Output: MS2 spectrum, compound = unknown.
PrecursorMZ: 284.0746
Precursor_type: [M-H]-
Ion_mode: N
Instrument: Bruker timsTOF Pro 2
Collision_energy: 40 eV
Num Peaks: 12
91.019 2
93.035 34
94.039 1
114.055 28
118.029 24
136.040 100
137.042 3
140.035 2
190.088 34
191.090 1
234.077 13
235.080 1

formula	C13H13F2NO4
smiles	O=C(NCC1(C(=O)O)CC1)c1ccccc1OC(F)F
name	1-({[2-(difluoromethoxy)phenyl]formamido}methyl)cyclopropane-1-carboxylic acid
